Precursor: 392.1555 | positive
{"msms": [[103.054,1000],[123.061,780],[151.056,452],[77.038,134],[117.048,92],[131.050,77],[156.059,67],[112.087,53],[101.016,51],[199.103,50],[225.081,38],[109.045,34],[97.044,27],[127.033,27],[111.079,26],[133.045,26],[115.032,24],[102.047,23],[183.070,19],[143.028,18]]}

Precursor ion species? [M+H]+
Formulas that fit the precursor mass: C18H28ClFNO3P (+0.7 ppm), C18H22FN5O2S (+1.0 ppm), C11H30N5O4PS2 (+1.4 ppm), C18H31ClNO2PS (-5.0 ppm), C12H21N7O8 (+7.8 ppm); 109 CHNOPSFCl formulas within 10 ppm
Suggest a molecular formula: C18H22FN5O2S
Determine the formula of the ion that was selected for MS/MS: C18H23FN5O2S+
What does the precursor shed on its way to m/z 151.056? C9H15N5OS
Compound: 4-(3-ethyl-1,2,4-thiadiazol-5-yl)-N-[(4S)-8-fluoro-3,4-dihydro-2H-1-benzopyran-4-yl]piperazine-1-carboxamide
Resolved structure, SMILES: C1CC(NC(=O)N2CCN(c3nc(CC)ns3)CC2)c2cccc(F)c2O1
Instrument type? Bruker timsTOF Pro 2
CE: 60 eV
CCS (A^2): 186.9
